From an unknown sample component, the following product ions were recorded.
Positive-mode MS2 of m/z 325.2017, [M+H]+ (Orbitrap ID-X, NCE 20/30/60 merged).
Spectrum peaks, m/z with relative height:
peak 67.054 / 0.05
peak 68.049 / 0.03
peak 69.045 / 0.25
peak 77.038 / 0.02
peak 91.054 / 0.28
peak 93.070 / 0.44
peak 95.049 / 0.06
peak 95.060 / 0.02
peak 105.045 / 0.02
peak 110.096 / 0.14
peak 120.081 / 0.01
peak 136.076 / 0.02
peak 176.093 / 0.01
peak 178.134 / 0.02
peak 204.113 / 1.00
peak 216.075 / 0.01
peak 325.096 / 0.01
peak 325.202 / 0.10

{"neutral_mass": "324.1950", "precursor_ion": "C19H25N4O+", "fragments": "204.113 C11H14N3O+; 110.096 C7H12N+; 95.049 C6H7O+; 93.070 C7H9+; 91.054 C7H7+; 69.045 C3H5N2+; 68.049 C4H6N+; 67.054 C5H7+", "formula": "C19H24N4O", "rdbe": "10", "groups": "urea; benzene ring; piperidine; pyrrolidine; pyrazole", "smiles": "Cc1ccc(NC(=O)N2C3CCC2CC(n2cccn2)C3)cc1C"}
